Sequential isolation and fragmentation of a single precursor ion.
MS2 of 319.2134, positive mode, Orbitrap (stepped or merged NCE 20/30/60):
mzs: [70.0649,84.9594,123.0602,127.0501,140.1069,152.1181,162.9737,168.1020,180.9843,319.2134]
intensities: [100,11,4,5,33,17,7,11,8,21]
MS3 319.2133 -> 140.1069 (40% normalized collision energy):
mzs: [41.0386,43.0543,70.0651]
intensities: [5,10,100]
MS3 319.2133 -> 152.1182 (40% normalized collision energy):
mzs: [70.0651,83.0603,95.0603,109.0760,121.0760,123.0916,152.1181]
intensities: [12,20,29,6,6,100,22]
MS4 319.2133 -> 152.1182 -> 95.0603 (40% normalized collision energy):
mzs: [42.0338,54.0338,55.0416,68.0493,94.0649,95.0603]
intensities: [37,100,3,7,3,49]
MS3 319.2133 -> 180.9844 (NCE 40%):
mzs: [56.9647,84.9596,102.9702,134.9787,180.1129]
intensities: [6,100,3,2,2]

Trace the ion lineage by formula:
C17H27N4O2+ -(C9H13N3O)-> C8H14NO+
C17H27N4O2+ -(C9H13NO2)-> C8H14N3+ -(C3H7N)-> C5H7N2+
adduct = [M+H]+
formula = C17H26N4O2
smiles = CCCC(=O)N1CCCC1C(=O)N1CCC(c2nccn2C)C1
name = 1-{2-[3-(1-methyl-1H-imidazol-2-yl)pyrrolidine-1-carbonyl]pyrrolidin-1-yl}butan-1-one
